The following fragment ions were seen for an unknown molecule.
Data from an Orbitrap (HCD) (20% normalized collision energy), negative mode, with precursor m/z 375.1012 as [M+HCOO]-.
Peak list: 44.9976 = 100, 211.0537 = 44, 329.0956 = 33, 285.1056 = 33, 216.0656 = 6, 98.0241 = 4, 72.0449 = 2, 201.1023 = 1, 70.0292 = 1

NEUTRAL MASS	330.1038
PRECURSOR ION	C18H19N2O5S-
FRAGMENTS	329.0956 C17H17N2O3S-; 285.1056 C16H17N2OS-; 216.0656 C12H10NO3-; 211.0537 C9H11N2O2S-; 98.0241 C4H4NO2-
NEUTRAL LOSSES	CH2O2 (formic acid from the adduct) to 329.0956
FORMULA	C17H18N2O3S
GROUPS	alcohol; urea; benzene ring; furan; thiophene
SMILES	CC(O)(CNC(=O)NCc1cccs1)c1cc2ccccc2o1
